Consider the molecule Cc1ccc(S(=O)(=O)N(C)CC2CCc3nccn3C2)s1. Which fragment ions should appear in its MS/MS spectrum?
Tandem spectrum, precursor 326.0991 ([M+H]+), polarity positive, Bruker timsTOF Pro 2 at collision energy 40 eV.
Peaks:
│ m/z │ Relative intensity │ Annotation │
│ 81.0448 │ 43 │ C4H5N2+ │
│ 82.0527 │ 378 │ C4H6N2+ │
│ 84.0808 │ 65 │ C5H10N+ │
│ 95.0608 │ 138 │ C5H7N2+ │
│ 96.0683 │ 105 │ C5H8N2+ │
│ 107.0609 │ 103 │ C6H7N2+ │
│ 108.0684 │ 33 │ C6H8N2+ │
│ 113.0053 │ 35 │  │
│ 121.0765 │ 999 │ C7H9N2+ │
│ 122.0840 │ 561 │ C7H10N2+ │
│ 133.0762 │ 24 │ C8H9N2+ │
│ 135.0919 │ 71 │ C8H11N2+ │
│ 136.0876 │ 39 │ C7H10N3+ │
│ 136.0997 │ 120 │ C8H12N2+ │
│ 150.1029 │ 172 │ C8H12N3+ │
│ 160.9730 │ 141 │ C5H5O2S2+ │
│ 164.1188 │ 99 │ C9H14N3+ │
│ 326.0994 │ 239 │ C14H20N3O2S2+ │
Collision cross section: 170.6
